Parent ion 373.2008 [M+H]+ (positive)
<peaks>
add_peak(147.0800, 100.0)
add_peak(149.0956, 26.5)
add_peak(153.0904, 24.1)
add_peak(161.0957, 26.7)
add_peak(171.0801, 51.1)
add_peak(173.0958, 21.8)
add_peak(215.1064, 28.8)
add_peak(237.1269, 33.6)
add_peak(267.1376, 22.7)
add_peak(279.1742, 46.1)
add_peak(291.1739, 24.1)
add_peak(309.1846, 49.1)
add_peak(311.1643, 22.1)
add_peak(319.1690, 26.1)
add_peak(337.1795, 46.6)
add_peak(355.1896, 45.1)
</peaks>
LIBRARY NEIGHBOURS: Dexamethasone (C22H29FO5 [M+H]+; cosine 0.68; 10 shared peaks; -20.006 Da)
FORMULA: C22H28O5
GROUPS: ketone, alcohol, steroid-type tetracycle
SMILES: CC1CC2C3CCC4=CC(=O)C=CC4(C)C3C(=O)CC2(C)C1(O)C(=O)CO
NAME: meprednisone
INSTRUMENT: Orbitrap ID-X
COLLISION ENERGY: NCE 20
